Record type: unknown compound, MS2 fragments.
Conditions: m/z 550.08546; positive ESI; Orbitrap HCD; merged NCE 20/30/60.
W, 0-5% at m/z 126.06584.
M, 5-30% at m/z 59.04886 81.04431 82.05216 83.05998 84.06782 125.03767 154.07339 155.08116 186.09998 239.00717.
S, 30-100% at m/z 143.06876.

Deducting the [M+H]+ adduct from the precursor gives 550.08546 - 1.0073 = 549.0782 Da.
Formula: C21H22ClF2N3O8S, -0.4 ppm, RDBE 11 (one of 337 candidates at 5 ppm).
Explaining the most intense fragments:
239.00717 C12H6ClF2O+, loss of C9H17N3O7S
186.09998 C8H14N2O3+, loss of C13H9ClF2NO5S
155.08116 C7H11N2O2+, loss of C14H12ClF2NO6S
143.06876 C5H9N3O2+, loss of C16H14ClF2O6S
84.06782 C4H8N2+, loss of C17H15ClF2NO8S
83.05998 C4H7N2+, loss of C17H16ClF2NO8S
59.04886 C3H7O+, loss of C18H16ClF2N3O7S
The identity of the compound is N1(S(=O)(=O)c2cc(F)c(Oc3ccc(Cl)cc3)c(F)c2)CCN(C(=O)OCCOC)CC1C(=O)NO, formula C21H22ClF2N3O8S.
